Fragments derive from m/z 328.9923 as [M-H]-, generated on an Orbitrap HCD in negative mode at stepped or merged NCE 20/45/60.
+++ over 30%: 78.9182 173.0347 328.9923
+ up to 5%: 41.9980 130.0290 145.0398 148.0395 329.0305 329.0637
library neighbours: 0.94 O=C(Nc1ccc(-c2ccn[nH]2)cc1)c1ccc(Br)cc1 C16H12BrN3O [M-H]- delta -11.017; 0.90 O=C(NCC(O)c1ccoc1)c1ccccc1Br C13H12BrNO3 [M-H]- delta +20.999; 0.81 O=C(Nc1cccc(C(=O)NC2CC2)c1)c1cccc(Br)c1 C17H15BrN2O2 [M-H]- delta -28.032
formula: C15H11BrN2O2
fragments: 173.0347 C9H5N2O2-, 78.9182 Br-, 41.9980 CNO-
diagnostic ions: 78.9182 = bromide; 41.9980 = cyanate
smiles: O=C1Cc2cc(NC(=O)c3ccc(Br)cc3)ccc2N1
name: 4-bromo-N-(2-oxoindolin-5-yl)benzamide
